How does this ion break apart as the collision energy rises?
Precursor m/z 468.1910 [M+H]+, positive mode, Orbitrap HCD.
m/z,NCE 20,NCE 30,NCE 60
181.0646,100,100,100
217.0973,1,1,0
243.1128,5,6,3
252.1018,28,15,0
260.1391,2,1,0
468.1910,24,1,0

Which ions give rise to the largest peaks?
252.1018 C16H14NO2+; 181.0646 C13H9O+
What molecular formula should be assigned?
C28H25N3O4
Q: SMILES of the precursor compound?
c1cc(OCC)ccc1-c1ccc(=O)n(CCNC(=O)C2c3ccccc3Oc3ccccc32)n1
